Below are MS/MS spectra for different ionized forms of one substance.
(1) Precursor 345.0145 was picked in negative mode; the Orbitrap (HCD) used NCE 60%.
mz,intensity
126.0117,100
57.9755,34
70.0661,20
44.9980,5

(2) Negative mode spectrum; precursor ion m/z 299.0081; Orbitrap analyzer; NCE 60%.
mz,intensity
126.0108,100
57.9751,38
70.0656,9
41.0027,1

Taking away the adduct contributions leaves 300.0163 from 345.0145 as [M+HCOO]-; 300.0154 from 299.0081 as [M-H]-.
formula: C12H13ClN2OS2
fragments: from the [M-H]- precursor, 57.9751 CNS-
smiles: C1(SCCC(=O)Nc2ccc(Cl)cc2)=NCCS1
